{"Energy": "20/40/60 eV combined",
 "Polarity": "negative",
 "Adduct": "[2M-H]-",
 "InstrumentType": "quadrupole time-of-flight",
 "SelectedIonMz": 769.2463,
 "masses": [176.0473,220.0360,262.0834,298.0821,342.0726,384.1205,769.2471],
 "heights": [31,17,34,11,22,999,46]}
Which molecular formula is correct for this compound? C19H19N3O6. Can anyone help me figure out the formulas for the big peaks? 384.1205 C19H18N3O6-; 262.0834 C12H12N3O4-; 176.0473 C8H6N3O2-. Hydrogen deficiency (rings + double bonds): 12. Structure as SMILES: CC1=C(C(=O)OC(C)C)C(c2ccc3c(c2)OCO3)c2c([nH]c(=O)[nH]c2=O)N1.
